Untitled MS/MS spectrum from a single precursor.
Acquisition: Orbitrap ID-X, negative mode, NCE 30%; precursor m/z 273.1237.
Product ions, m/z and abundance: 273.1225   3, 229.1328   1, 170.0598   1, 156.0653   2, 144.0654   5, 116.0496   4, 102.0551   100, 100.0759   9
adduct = [M-H]-
neutral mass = 274.1317
formula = C15H18N2O3
smiles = CCC(NC(=O)CCc1c[nH]c2ccccc12)C(=O)O
